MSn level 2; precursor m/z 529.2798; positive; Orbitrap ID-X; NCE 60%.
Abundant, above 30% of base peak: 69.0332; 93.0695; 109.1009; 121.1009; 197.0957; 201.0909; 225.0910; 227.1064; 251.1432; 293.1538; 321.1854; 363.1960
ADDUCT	[M+H]+
FORMULA	C30H40O8
NAME	Deacetyl ganoderic acid F
SMILES	CC(CC(=O)CC(C)C1CC(=O)C2(C)C3=C(C(=O)C(O)C12C)C1(C)CCC(=O)C(C)(C)C1CC3=O)C(=O)O
